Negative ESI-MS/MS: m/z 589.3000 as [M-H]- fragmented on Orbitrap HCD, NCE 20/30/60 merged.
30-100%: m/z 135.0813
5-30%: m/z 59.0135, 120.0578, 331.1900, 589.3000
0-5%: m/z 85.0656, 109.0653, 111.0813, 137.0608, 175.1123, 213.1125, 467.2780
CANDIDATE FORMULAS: C38H43N2O2P (+1.8 ppm), C30H48F2O7S (-2.7 ppm), C26H39FN10O5 (-2.7 ppm), C32H46O10 (-3.1 ppm), C29H46F4N4S2 (-4.6 ppm); 187 CHNOPSFCl formulas within 5 ppm
FORMULA: C32H46O10
DIAGNOSTIC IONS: 59.0135 = acetate or sugar cross-ring ion
CLASS: Triterpenoids
GROUPS: carboxylic acid; ester; ketone; alcohol
SMILES: CC(=O)OC(C)(C)C=CC(=O)C(C)(O)C1C(O)CC2(C)C3CC=C(C(C)(C)C(=O)O)C(CC(=O)O)C3(C)C(=O)CC12C
